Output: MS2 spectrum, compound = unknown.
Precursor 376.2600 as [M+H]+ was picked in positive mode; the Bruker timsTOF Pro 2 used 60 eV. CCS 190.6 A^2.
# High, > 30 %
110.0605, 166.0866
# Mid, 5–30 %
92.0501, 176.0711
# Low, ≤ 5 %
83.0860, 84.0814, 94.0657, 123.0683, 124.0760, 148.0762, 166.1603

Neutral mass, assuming [M+H]+: 376.2600 - 1.0073 = 375.2527 Da.
Formula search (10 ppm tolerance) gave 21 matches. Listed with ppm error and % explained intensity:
C21H33N3O3 +1.4 ppm, 100%
C16H34ClN7O +3.7 ppm, 94%
C15H34N7O2P +4.2 ppm, 95%
C14H30FN9O2 +5.5 ppm, 95%
C17H29N9O +8.6 ppm, 43%
Given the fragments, C21H33N3O3 is the most plausible formula (+1.4 ppm; RDBE 7).
Can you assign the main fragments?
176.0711 C10H10NO2+, loss of C11H24N2O
166.0866 C9H12NO2+, loss of C12H22N2O
148.0762 C9H10NO+, loss of C12H24N2O2
124.0760 C7H10NO+, loss of C14H24N2O2
123.0683 C7H9NO+, loss of C14H25N2O2
110.0605 C6H8NO+, loss of C15H26N2O2
92.0501 C6H6N+, loss of C15H28N2O3
84.0814 C5H10N+, loss of C16H24N2O3; tetrahydropyridinium (piperidine type)
Bond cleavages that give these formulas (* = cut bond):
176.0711 *C(=O)C(*)(C)Cn1ccc(C)cc1=O
166.0866 *C(C)(O)Cn1ccc(C)cc1=O
148.0762 *C(*)(C)Cn1ccc(C)cc1=O
124.0760 *Cn1ccc(C)cc1=O
Everything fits Cc1ccn(CC(C)(O)C(=O)NC2CCN(C3CCCCC3)CC2)c(=O)c1, a C21H33N3O3 molecule.
